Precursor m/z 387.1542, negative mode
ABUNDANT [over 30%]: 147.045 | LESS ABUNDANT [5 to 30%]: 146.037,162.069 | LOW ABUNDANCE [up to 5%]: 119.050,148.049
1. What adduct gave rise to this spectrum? [M-H]-
2. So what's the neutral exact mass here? 388.1634
3. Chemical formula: C20H24N2O6
4. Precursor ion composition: C20H23N2O6-
5. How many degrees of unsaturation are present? 10
6. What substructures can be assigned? carboxylic acid, amide, methoxy, benzene ring
7. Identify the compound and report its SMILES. COc1cc2c(cc1OC)C(CC(=O)O)N(C(=O)Cc1c(C)noc1C)CC2
8. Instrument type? Bruker timsTOF Pro 2
9. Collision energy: 60 eV
10. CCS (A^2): 193.9
